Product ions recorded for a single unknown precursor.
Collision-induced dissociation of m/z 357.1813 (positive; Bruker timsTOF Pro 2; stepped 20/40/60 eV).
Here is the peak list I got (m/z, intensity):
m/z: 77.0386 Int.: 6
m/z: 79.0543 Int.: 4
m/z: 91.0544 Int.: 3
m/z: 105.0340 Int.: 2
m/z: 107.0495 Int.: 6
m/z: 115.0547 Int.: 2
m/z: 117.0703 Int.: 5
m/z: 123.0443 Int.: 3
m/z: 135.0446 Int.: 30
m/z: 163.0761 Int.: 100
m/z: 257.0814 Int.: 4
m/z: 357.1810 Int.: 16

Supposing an [M+H]+ ion, M works out to 357.1813 - 1.0073 = 356.1740 Da.
Of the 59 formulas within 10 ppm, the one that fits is C20H24N2O4 (+1.2 ppm, RDBE 10).
Formulas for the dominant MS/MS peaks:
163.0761 C10H11O2+, loss of C10H14N2O2
135.0446 C8H7O2+, loss of C12H18N2O2
123.0443 C7H7O2+, loss of C13H18N2O2
117.0703 C9H9+, loss of C11H16N2O4
107.0495 C7H7O+, loss of C13H18N2O3
79.0543 C6H7+, loss of C14H18N2O4
77.0386 C6H5+, loss of C14H20N2O4; phenyl
Portions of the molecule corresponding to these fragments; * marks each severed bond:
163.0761 *Cc1cccc2c1OCCCO2
In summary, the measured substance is O=C(c1ccoc1)N1CCC(NCc2cccc3c2OCCCO3)CC1, of composition C20H24N2O4.
